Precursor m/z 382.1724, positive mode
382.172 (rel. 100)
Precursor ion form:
[M+Na]+
Formulas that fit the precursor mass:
C10H24F3N9S (+1.2 ppm), C19H25N3O4 (-3.7 ppm), C11H26FN5O7 (+4.3 ppm); 22 CHNOPSFCl formulas within 5 ppm
What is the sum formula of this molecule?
C19H25N3O4
Which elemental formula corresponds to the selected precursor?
C19H25N3NaO4+
Which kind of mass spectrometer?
Orbitrap ID-X
Energy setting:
stepped or merged NCE 20/45/60
